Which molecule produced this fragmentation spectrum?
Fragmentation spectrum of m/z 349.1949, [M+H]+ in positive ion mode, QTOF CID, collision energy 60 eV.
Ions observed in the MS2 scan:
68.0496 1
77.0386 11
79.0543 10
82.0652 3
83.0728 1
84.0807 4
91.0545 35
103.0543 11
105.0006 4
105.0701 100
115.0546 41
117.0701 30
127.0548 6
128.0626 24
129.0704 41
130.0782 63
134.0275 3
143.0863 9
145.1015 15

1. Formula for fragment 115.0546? C9H7+
2. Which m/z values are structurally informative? 91.0545 = benzyl/tropylium; 77.0386 = phenyl
3. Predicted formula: C19H28N2O2S
4. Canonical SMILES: S(=O)(=O)(C1CC1)N1CCC(NC2CC(c3ccccc3C)C2)CC1
